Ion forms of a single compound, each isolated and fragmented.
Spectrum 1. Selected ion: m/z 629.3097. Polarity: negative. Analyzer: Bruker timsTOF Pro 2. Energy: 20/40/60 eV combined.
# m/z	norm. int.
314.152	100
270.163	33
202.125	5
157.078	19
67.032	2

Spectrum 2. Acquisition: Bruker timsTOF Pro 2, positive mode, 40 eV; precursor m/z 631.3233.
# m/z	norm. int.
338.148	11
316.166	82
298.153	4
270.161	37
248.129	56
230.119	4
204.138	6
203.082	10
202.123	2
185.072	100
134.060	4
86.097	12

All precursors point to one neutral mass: 315.1585 from 629.3097 as [2M-H]-, 315.1580 from 631.3233 as [2M+H]+.
FORMULA: C17H21N3O3
FRAGMENTS: from the [2M-H]- precursor, 314.152 C17H20N3O3-, 270.163 C16H20N3O-, 202.125 C13H16NO-, 157.078 C10H9N2-
NAME: (2S,3S)-3-methyl-2-({4-[(1H-pyrazol-1-yl)methyl]phenyl}formamido)pentanoic acid
SMILES: CCC(C)C(NC(=O)c1ccc(Cn2cccn2)cc1)C(=O)O
